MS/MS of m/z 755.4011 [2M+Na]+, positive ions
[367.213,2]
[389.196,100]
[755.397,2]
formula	C21H26N4O2
fragments	389.196 C21H26N4NaO2+
instrument	Bruker timsTOF Pro 2
collision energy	20 eV
ccs	266.2
